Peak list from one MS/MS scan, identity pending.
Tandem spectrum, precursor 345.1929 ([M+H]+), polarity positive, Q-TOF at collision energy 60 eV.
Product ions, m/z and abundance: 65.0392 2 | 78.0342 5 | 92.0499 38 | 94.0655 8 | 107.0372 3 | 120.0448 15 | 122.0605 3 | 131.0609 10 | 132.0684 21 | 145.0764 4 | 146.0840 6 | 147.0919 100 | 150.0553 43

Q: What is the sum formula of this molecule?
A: C18H24N4O3
Q: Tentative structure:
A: COc1nc(C)ccc1C(=O)N1CC(OC)CC1c1nc(C)c(C)[nH]1
